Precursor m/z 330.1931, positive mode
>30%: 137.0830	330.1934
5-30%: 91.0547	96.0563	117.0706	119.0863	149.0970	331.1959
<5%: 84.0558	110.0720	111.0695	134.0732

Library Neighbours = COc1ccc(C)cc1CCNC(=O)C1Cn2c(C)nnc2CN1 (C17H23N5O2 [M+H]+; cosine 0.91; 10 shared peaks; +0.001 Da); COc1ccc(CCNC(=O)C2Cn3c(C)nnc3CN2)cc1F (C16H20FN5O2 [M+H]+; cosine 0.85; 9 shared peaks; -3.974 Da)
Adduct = [M+H]+
Neutral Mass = 329.1852
Candidate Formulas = C17H23N5O2 (+2.0 ppm), C14H27ClF3N3 (+3.8 ppm), C11H25F2N5O4 (-5.0 ppm), C14H27N5O2S (-8.3 ppm); 26 CHNOPSFCl formulas within 10 ppm
Formula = C17H23N5O2
Precursor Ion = C17H24N5O2+
Fragments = 149.0970 C10H13O+, 137.0830 C6H9N4+, 119.0863 C9H11+, 96.0563 C4H6N3+, 91.0547 C7H7+
Rdbe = 9
Smiles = c1(CCNC(=O)C2Cn3c(C)nnc3CN2)ccc(C)c(OC)c1
Instrument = Bruker timsTOF Pro 2
Collision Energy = stepped 20/40/60 eV
Ccs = 169.2
